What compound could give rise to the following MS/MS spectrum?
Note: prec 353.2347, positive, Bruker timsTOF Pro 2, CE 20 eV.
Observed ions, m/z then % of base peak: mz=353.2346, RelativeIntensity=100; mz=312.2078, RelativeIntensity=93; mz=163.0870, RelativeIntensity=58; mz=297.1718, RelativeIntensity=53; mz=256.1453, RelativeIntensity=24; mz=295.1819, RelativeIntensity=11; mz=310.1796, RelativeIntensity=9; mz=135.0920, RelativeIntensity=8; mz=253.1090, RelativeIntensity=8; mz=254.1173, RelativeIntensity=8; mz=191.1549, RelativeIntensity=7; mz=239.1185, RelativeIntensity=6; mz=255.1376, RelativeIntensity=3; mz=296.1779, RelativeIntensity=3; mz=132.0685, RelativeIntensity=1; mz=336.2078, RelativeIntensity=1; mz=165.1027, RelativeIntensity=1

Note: [M+H]+ assumed; M = 353.2347 - 1.0073 = 352.2274 Da.
A 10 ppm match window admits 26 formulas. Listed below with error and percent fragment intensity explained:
C18H29FN4O2 -0.1 ppm, 30%
C13H30ClFN8 +2.3 ppm, 70%
C21H28N4O +3.2 ppm, 99%
C11H26F2N10O +4.3 ppm, 69%
C13H32N6O3S +5.0 ppm, 58%
Note: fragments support C21H28N4O best. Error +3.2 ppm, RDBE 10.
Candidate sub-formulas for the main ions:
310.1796 C18H22N4O+, loss of C3H7
297.1718 C17H21N4O+, loss of butene (C4H8)
256.1453 C15H18N3O+, loss of C6H11N
163.0870 C9H11N2O+, loss of C12H18N2
135.0920 C8H11N2+, loss of C13H18N2O
Fragment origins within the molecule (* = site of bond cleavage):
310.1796 *c1nc(C)ncc1C(=O)N1CCN(C(C)(C)C)c2ccccc21
297.1718 *N1CCN(C(=O)c2cnc(C)nc2C(C)C)c2ccccc21
256.1453 *c1ccccc1N(*)C(=O)c1cnc(C)nc1C(C)C
163.0870 *C(=O)c1cnc(C)nc1C(C)C
On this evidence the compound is 1-tert-butyl-4-[2-methyl-4-(propan-2-yl)pyrimidine-5-carbonyl]-1,2,3,4-tetrahydroquinoxaline (C21H28N4O), SMILES Cc1ncc(C(=O)N2CCN(C(C)(C)C)c3ccccc32)c(C(C)C)n1.
